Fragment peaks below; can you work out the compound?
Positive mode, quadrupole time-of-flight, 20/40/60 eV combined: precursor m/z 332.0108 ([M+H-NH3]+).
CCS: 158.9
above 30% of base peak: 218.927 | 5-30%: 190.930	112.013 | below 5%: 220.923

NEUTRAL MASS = 348.0285
FORMULA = C13H15BrF2N2O2
SMILES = CC(C)CN(CC(N)=O)C(=O)c1cc(F)c(F)cc1Br
